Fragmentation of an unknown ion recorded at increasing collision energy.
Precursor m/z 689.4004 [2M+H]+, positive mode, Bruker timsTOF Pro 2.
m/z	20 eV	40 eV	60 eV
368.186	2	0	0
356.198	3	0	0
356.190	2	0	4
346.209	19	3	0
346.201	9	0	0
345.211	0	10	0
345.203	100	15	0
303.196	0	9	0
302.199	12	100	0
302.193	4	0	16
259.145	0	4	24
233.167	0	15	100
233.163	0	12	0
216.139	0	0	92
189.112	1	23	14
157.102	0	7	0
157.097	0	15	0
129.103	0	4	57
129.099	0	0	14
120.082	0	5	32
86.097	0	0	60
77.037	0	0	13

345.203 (C17H25N6O2+) is most intense at low collision energy but is overtaken by 233.167 (C14H21N2O+) at high collision energy.
Question: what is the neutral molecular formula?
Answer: C17H24N6O2
Question: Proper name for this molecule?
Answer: 2-(carbamoylamino)-4-methyl-N-({4-[(1H-1,2,4-triazol-1-yl)methyl]phenyl}methyl)pentanamide
Question: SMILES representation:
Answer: CC(C)CC(NC(N)=O)C(=O)NCc1ccc(Cn2cncn2)cc1
